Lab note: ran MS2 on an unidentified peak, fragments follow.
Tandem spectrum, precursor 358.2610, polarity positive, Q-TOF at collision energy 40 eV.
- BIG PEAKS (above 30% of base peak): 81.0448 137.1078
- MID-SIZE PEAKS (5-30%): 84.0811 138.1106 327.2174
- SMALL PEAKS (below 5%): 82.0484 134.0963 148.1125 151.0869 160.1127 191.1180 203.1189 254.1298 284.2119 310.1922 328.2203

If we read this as [M+H]+, the neutral should be 358.2610 - 1.0073 = 357.2537 Da.
11 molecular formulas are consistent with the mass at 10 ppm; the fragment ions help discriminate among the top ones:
C17H32FN5O2 -0.8 ppm, 86%
C18H36N3O2P -2.2 ppm, 86%
C20H31N5O +2.4 ppm, 86%
C19H36ClN3O -2.7 ppm, 84%
C17H35N5OS -7.0 ppm, 85%
Tie-break: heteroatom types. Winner C20H31N5O (+2.4 ppm, RDBE 8); runner-up C17H32FN5O2 needs more element kinds.
Which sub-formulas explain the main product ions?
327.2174 C19H27N4O+, loss of methylamine (CH5N)
310.1922 C19H24N3O+, loss of CH8N2
137.1078 C8H13N2+, loss of C12H19N3O
84.0811 C5H10N+, loss of C15H22N4O; tetrahydropyridinium (piperidine type)
81.0448 C4H5N2+, loss of C16H27N3O
Substructure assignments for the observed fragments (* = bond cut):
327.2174 *C(=O)c1ccc(C2CCCCN2Cc2cnn(CC(C)C)c2)n1C
137.1078 *Cc1cnn(CC(C)C)c1
84.0811 *C1CCCCN1*
All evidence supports C20H31N5O with the connectivity CNC(=O)c1ccc(C2CCCCN2Cc2cnn(CC(C)C)c2)n1C.
Spatial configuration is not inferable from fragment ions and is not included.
